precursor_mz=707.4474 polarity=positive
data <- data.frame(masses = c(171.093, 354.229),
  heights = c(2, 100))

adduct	[2M+H]+
formula	C20H27N5O
fragments	354.229 C20H28N5O+
groups	tertiary amine, urea, benzene ring, pyrrolidine, pyrazole
smiles	CN1CCC2(CCN(C(=O)NCc3cnn(Cc4ccccc4)c3)C2)C1
instrument	Bruker timsTOF Pro 2
collision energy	20 eV
ccs	255.6
